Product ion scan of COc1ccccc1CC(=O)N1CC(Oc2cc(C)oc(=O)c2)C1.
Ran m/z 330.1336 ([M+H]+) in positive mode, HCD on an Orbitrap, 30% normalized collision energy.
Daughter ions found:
INTENSE (over 30%): [147.0802	127.0387	121.0645	56.0493]
MODERATE (5 to 30%): [182.0811	176.1069	159.0803	140.0704]
